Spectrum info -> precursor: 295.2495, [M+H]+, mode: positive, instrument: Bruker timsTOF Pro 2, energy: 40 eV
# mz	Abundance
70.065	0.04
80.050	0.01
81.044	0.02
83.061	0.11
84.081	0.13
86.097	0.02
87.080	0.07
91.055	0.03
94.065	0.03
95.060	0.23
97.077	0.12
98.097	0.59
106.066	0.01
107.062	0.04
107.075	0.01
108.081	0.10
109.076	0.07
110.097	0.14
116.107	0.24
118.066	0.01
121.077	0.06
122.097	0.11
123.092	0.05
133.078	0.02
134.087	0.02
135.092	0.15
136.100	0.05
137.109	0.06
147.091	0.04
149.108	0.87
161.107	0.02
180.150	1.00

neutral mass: 294.2420
formula: C16H30N4O
fragments: 180.150 C10H18N3+, 149.108 C9H13N2+, 135.092 C8H11N2+, 116.107 C6H14NO+, 110.097 C7H12N+, 98.097 C6H12N+, 95.060 C5H7N2+, 84.081 C5H10N+
smiles: CCC(COC)NCC1CCCN(C)C1c1cncn1C
